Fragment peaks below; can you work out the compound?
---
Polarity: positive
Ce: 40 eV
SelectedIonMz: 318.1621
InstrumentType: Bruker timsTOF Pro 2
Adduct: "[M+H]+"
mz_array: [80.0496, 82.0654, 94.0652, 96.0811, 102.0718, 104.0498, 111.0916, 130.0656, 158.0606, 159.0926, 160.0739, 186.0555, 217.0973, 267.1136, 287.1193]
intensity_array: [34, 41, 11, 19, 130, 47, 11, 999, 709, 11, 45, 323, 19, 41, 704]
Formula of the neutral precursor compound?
C17H20FN3O2
In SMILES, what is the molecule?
CNCC1CC(F)CN1C(=O)c1oc(-c2ccccc2)nc1C
